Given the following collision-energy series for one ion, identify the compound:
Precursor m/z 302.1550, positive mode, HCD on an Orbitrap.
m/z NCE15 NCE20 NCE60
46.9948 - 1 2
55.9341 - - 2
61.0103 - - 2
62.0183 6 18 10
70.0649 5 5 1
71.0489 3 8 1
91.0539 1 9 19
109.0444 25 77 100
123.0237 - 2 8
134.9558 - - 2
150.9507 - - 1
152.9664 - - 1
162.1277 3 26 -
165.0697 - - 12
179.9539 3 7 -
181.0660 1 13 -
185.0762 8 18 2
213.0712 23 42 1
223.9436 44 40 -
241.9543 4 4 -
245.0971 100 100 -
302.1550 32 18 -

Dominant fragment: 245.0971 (C15H14FO2+) at low energy, 109.0444 (C7H6F+) at high energy.
Q: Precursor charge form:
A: [M+H]+
Q: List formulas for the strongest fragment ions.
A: 245.0971 C15H14FO2+; 213.0712 C14H10FO+; 185.0762 C13H10F+; 165.0697 C13H9+; 162.1277 C11H16N+; 109.0444 C7H6F+; 91.0539 C7H7+
Q: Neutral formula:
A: C18H20FNO2
Q: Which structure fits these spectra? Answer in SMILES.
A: COc1cccc(CNC2CC2)c1OCc1ccccc1F
